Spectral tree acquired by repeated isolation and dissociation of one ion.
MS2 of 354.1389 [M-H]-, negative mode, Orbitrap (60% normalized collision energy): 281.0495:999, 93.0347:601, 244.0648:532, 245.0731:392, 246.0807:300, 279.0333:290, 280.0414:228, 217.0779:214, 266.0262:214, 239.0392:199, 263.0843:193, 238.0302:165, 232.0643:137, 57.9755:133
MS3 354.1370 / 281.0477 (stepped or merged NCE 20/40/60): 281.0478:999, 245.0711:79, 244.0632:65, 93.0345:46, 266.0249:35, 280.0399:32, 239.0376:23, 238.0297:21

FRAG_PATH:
C20H21ClN3O-, minus C4H11N gives C16H10ClN2O-
What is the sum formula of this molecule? C20H22ClN3O
Class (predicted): Aminoquinolines and derivatives
Known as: amodiaquine
Tentative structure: CCN(CC)Cc1cc(Nc2ccnc3cc(Cl)ccc23)ccc1O
